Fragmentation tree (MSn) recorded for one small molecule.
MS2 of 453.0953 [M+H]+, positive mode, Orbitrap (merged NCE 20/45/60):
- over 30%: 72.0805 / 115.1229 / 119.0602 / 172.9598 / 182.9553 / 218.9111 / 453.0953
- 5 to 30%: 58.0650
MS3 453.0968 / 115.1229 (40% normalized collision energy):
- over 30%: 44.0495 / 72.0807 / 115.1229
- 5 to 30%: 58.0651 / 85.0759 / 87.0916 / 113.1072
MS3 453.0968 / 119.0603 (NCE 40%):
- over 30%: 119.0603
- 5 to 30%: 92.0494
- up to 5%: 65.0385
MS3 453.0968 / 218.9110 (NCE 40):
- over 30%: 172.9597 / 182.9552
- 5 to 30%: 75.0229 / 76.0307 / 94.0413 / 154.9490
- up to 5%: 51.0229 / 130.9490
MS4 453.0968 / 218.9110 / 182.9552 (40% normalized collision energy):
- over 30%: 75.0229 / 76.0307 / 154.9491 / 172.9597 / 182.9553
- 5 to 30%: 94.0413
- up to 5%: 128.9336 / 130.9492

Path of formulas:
C19H26BrN4O2S+, minus C13H11BrN2O2S gives C6H15N2+
C19H26BrN4O2S+, minus C12H19BrN2O2S gives C7H7N2+
C19H26BrN4O2S+, minus C13H22N4 gives C6H4BrO2S+
Formula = C19H25BrN4O2S
Smiles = c1cc(S(=O)(=O)NCC(c2cccnc2)N2CCN(CC)CC2)ccc1Br
